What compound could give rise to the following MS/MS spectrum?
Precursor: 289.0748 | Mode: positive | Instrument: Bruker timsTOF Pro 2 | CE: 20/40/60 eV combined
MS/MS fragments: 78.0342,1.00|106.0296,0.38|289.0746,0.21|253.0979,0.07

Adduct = [M+H]+
Neutral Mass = 288.0666
Precursor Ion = C15H14ClN2O2+
Formula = C15H13ClN2O2
Groups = amide, benzene ring, pyridine, aryl chloride
Smiles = CC1CN(C(=O)c2ccccn2)c2cc(Cl)ccc2O1
